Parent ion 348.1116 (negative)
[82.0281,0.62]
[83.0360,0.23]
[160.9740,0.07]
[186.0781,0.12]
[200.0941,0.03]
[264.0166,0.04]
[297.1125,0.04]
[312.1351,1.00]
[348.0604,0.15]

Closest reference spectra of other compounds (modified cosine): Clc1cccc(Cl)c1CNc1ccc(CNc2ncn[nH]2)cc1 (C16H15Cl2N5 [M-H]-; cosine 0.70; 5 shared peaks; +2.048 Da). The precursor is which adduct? [M+Cl]-. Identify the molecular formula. C17H19N3O3. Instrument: Orbitrap ID-X. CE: 30% (normalized).
